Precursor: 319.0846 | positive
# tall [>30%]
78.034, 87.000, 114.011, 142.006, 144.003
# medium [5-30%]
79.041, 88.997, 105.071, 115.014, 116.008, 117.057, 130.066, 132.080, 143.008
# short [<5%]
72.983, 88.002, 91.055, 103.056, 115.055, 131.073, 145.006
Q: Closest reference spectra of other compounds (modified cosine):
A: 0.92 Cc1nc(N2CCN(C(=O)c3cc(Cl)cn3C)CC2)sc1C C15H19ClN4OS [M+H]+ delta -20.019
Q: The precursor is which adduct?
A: [M+H]+
Q: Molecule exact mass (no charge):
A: 318.0771
Q: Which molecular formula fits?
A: C16H15ClN2O3
Q: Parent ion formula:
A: C16H16ClN2O3+
Q: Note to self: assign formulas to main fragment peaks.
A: 142.006 C6H5ClNO+, 114.011 C5H5ClN+, 78.034 C5H4N+
Q: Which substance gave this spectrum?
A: 2-(4-chloro-1-methyl-1H-pyrrole-2-carbonyl)-1,2,3,4-tetrahydroisoquinoline-3-carboxylic acid
Q: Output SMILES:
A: Cn1cc(Cl)cc1C(=O)N1Cc2ccccc2CC1C(=O)O
Q: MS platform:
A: Bruker timsTOF Pro 2
Q: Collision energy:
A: 60 eV
Q: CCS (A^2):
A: 170.1
